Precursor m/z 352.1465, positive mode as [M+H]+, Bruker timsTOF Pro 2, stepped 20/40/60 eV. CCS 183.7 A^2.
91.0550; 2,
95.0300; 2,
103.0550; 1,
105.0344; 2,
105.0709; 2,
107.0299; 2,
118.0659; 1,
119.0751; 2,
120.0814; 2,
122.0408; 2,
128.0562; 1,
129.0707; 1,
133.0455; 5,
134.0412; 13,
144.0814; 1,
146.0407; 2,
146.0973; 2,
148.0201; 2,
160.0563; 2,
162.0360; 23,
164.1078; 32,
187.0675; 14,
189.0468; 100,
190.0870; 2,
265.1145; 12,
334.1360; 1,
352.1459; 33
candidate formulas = C20H18FN3O2 (+2.6 ppm), C23H17N3O (+5.9 ppm), C15H21N5O3S (+7.7 ppm), C10H22N7O5P (-7.9 ppm), C13H23F2N5S2 (+8.3 ppm); 67 CHNOPSFCl formulas within 10 ppm
formula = C20H18FN3O2
precursor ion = C20H19FN3O2+
fragments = 189.0468 C10H6FN2O+
rdbe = 13
groups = amide, benzene ring, morpholine, pyrazole, aryl fluoride
smiles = O=C(c1c[nH]nc1-c1ccc(F)cc1)N1CCOC(c2ccccc2)C1
name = 4-[3-(4-fluorophenyl)-1H-pyrazole-4-carbonyl]-2-phenylmorpholine
